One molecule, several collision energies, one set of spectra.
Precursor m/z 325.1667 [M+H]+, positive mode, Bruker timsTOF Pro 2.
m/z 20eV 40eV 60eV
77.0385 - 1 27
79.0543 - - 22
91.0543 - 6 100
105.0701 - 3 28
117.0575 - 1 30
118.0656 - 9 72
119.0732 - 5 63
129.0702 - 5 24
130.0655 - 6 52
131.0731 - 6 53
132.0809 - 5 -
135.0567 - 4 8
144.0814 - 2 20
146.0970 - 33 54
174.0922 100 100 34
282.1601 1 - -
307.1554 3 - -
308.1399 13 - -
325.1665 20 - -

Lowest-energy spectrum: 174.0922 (C11H12NO+) on top. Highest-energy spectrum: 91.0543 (C7H7+) on top.
FRAGMENTS: 308.1399 C18H18N3O2+; 174.0922 C11H12NO+; 146.0970 C10H12N+; 144.0814 C10H10N+; 131.0731 C9H9N+; 130.0655 C9H8N+; 129.0702 C10H9+; 119.0732 C8H9N+
FORMULA: C18H20N4O2
SMILES: O=C(NCc1cccc(N2CCCC2=O)c1)c1cc(C2CC2)[nH]n1
